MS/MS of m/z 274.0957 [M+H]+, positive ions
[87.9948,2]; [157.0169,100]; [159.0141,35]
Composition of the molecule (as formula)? C11H16ClN3O3. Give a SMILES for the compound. C(NC(=O)c1nn(C)c(C)c1Cl)(C(=O)O)C(C)C. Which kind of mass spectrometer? Bruker timsTOF Pro 2. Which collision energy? 40 eV. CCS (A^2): 157.8.
